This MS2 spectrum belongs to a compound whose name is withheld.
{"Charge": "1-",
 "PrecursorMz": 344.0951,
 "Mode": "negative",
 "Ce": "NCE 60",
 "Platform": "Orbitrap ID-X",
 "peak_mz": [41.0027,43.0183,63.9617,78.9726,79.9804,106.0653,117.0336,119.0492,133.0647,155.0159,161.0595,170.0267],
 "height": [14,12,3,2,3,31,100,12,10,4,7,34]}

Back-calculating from [M-H]-, 344.0951 + 1.0073 yields a neutral mass of 345.1024 Da.
formula_candidates=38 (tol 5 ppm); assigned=C18H19NO4S; error=-3.2 ppm; rdbe=10
Candidate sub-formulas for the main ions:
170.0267 C7H8NO2S-, loss of C11H10O2
161.0595 C10H9O2-, loss of C8H9NO2S
133.0647 C9H9O-, loss of C9H9NO3S
119.0492 C8H7O-, loss of C10H11NO3S
117.0336 C8H5O-, loss of C10H13NO3S
43.0183 C2H3O-, loss of C16H15NO3S
41.0027 C2HO-, loss of C16H17NO3S
Annotation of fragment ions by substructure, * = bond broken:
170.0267 *NS(=O)(=O)c1cccc(C)c1
161.0595 *CC(O)c1cc2ccccc2o1
133.0647 *C(*)c1cc2ccccc2o1
119.0492 *c1cc2ccccc2o1
Verdict: c12ccccc1cc(C(O)CCNS(=O)(=O)c1cccc(C)c1)o2 (formula C18H19NO4S).
